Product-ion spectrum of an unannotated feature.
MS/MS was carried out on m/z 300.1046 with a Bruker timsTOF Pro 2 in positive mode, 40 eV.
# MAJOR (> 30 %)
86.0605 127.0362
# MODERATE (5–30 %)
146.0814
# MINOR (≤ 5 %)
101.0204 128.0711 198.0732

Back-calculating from [M+H]+, 300.1046 - 1.0073 yields a neutral mass of 299.0973 Da.
Formula: C14H15F2NO4, +1.4 ppm, RDBE 7 (one of 39 candidates at 10 ppm).
Here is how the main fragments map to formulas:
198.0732 C10H10F2NO+, loss of C4H6O3
146.0814 C6H12NO3+, loss of C8H4F2O
127.0362 C7H5F2+, loss of C7H11NO4
86.0605 C4H8NO+, loss of C10H8F2O3
Structure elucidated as O=C(O)CC1COCCN1C(=O)Cc1cccc(F)c1F; its formula is C14H15F2NO4.
